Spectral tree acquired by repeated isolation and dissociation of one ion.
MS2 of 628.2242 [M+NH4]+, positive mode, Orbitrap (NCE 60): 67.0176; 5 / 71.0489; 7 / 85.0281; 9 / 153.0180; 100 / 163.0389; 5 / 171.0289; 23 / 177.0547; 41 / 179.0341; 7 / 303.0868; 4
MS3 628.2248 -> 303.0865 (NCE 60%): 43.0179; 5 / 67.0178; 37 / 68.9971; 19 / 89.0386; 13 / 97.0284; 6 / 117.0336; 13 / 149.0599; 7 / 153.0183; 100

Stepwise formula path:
C28H38NO15+ -(C12H23NO9)-> C16H15O6+
Q: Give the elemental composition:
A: C28H34O15
Q: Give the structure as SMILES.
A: COc1ccc(C2CC(=O)c3c(O)cc(OC4OC(CO)C(O)C(O)C4OC4OC(C)C(O)C(O)C4O)cc3O2)cc1O
Q: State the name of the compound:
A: Neohesperidin
